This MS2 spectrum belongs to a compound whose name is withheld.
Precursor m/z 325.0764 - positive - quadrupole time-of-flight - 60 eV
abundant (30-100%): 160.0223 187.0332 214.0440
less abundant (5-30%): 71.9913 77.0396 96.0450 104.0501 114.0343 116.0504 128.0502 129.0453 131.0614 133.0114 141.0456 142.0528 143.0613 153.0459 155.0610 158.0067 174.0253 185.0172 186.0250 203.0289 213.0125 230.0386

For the [M+H]+ case the neutral comes to 325.0764 - 1.0073 = 324.0691 Da.
Only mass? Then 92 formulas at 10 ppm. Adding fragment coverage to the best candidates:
C13H13FN4O3S -0.4 ppm, 100%
C14H17N2O3PS -1.9 ppm, 100%
C16H12N4O2S +3.2 ppm, 100%
Equal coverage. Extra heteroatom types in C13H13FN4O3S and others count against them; C16H12N4O2S stands (+3.2 ppm, RDBE 13).
Explaining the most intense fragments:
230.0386 C11H8N3OS+, loss of C5H5NO
214.0440 C11H8N3S+, loss of C5H5NO2
213.0125 C11H5N2OS+, loss of C5H8N2O
96.0450 C5H6NO+, loss of C11H7N3OS
77.0396 C6H5+, loss of C10H8N4O2S; phenyl
Conclusion: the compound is Cc1cc(Cn2cnc3c(-c4ccccc4)nsc3c2=O)no1, formula C16H12N4O2S.
